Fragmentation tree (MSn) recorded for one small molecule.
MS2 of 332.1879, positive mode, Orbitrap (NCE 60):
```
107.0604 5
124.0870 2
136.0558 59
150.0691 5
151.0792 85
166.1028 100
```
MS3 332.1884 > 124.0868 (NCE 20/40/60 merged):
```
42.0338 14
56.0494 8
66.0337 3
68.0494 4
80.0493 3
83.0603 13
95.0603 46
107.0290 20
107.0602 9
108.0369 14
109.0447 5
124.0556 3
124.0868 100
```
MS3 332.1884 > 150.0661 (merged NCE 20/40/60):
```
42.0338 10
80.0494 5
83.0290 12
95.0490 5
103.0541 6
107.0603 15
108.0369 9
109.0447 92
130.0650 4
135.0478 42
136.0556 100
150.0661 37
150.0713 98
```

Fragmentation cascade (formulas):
C17H23FN5O+ -(C11H13FN2O)-> C6H10N3+
C17H23FN5O+ -(C10H15FN2)-> C7H8N3O+
ADDUCT: [M+H]+
FORMULA: C17H22FN5O
SMILES: Cc1nccc(CNC(=O)NC(C)c2cc(F)ccc2N(C)C)n1
